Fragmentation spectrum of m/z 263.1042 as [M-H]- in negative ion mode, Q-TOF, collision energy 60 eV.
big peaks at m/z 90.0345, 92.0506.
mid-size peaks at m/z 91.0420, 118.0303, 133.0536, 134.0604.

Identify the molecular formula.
C13H16N2O4
Structure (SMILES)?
N(C(C)=O)c1cccc(C(=O)OCC(=O)NCC)c1
Name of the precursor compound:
(ethylcarbamoyl)methyl 3-acetamidobenzoate
